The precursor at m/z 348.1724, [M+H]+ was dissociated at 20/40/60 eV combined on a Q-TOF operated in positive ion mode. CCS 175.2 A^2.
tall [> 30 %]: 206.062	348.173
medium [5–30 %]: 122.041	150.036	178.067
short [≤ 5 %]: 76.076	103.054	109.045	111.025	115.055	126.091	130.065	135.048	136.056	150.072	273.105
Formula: C18H22FN3O3
Smiles: CN1CCOC2CN(C(=O)c3cc(N4CCCC4=O)ccc3F)CC21
Name: 1-{3-[(4aS,7aR)-4-methyl-octahydropyrrolo[3,4-b][1,4]oxazine-6-carbonyl]-4-fluorophenyl}pyrrolidin-2-one
